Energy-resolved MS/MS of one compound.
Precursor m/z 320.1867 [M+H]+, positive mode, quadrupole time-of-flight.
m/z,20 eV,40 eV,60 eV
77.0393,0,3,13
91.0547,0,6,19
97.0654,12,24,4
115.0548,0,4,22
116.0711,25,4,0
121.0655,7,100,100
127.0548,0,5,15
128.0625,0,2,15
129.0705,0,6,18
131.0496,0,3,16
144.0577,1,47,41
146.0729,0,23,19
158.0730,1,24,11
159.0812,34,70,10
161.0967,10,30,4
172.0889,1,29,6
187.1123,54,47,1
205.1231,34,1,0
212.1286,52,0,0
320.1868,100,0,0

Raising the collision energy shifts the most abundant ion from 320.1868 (C18H26NO4+) to 121.0655 (C8H9O+).
fragments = 212.1286 C11H18NO3+; 205.1231 C13H17O2+; 187.1123 C13H15O+; 172.0889 C12H12O+; 161.0967 C11H13O+; 159.0812 C11H11O+; 158.0730 C11H10O+; 146.0729 C10H10O+
formula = C18H25NO4
smiles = COc1ccc(C2(CNC(=O)C3CCOC3)CCOCC2)cc1
